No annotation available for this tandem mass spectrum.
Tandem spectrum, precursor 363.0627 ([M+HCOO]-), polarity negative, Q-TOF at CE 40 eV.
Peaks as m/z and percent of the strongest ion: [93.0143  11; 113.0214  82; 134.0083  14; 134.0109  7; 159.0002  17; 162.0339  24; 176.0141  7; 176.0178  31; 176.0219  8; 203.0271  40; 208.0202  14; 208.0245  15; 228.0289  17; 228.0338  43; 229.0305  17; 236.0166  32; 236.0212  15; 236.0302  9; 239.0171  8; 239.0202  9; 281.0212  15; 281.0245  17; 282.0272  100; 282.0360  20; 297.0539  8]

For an [M+HCOO]- ion, the uncharged species has mass 363.0627 - 44.9982 = 318.0645 Da.
Q: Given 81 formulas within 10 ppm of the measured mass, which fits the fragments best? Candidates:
C11H10N8O2S -0.8 ppm, 100%
C16H12F2N2OS +2.1 ppm, 100%
C10H14N4O6S +3.4 ppm, 100%
C16H12F2N2OS and C11H10N8O2S tie on the fragments. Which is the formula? C16H12F2N2OS (+2.1 ppm, RDBE 11).
Candidate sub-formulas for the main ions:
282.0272 C15H7FN2OS-, loss of C2H6FO2
176.0178 C9H6NOS-, loss of C8H7F2NO2
113.0214 C6H3F2-, loss of C11H10N2O3S
93.0143 C6H2F-, loss of C11H11FN2O3S
Assign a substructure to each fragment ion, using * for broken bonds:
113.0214 *c1cccc(F)c1F
Solution: N-[1-(2,3-difluorophenyl)ethyl]-1,3-benzothiazole-6-carboxamide (C16H12F2N2OS), SMILES CC(NC(=O)c1ccc2ncsc2c1)c1cccc(F)c1F.
